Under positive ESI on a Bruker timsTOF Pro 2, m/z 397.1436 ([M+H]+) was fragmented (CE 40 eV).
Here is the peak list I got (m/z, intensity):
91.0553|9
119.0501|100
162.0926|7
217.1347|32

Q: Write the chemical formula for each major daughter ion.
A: 162.0926 C10H12NO+, 119.0501 C8H7O+, 91.0553 C7H7+
Q: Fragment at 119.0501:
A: C8H7O+
Q: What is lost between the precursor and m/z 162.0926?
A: C11H10ClN3O
Q: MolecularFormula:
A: C21H21ClN4O2
Q: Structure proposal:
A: Cc1ccc(C(=O)N2CCN(Cc3nnc(-c4ccccc4Cl)o3)CC2)cc1
